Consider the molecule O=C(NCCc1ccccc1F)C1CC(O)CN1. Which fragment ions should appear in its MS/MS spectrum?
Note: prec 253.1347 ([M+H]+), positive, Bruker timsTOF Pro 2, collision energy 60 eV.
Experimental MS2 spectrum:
[68.0496, 48] [C4H6N+] [77.0389, 35] [C6H5+] [86.0603, 100] [C4H8NO+] [97.0451, 4] [C6H6F+] [102.0469, 7] [C8H6+] [103.0548, 84] [C8H7+] [121.0460, 3] [C8H6F+] [123.0609, 24] [C8H8F+]
